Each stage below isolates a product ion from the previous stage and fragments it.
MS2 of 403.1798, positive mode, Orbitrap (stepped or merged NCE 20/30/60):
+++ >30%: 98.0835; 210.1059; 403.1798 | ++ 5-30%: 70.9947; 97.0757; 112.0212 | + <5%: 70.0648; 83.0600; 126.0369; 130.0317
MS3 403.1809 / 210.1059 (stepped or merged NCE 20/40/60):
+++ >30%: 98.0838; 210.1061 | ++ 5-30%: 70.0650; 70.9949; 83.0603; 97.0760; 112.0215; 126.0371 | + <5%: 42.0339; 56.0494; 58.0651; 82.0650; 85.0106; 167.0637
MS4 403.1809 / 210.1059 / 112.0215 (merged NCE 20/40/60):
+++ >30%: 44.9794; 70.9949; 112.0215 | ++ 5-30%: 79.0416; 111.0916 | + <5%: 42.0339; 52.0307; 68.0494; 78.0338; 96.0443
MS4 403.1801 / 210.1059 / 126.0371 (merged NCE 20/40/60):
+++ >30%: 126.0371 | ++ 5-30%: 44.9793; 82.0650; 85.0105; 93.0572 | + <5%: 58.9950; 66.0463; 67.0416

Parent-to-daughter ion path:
C20H27N4O3S+, minus C10H11NO3 gives C10H16N3S+, minus C5H10N2 gives C5H6NS+
C20H27N4O3S+, minus C10H11NO3 gives C10H16N3S+, minus C4H8N2 gives C6H8NS+
adduct	[M+H]+
formula	C20H26N4O3S
smiles	CCOC(=O)c1ccccc1NC(=O)CN1CCN(Cc2csc(C)n2)CC1
